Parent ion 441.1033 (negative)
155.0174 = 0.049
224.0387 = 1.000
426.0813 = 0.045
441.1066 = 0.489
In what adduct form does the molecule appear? [M-H]-. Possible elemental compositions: C21H19FN4O4S (-1.2 ppm), C16H25ClF5O4P (+1.5 ppm), C17H26F3N2O2PS2 (-4.4 ppm); 162 CHNOPSFCl formulas within 5 ppm. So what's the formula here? C21H19FN4O4S. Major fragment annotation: 426.0813 C20H15FN4O4S-, 224.0387 C10H10NO3S-, 155.0174 C7H7O2S-. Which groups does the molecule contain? imide, sulfone, urea, benzene ring, pyrazole, aryl fluoride. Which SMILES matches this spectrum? CS(=O)(=O)c1ccc(C2(C)NC(=O)N(Cc3ccn(-c4ccccc4F)n3)C2=O)cc1. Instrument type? Orbitrap ID-X. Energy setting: NCE 20%.
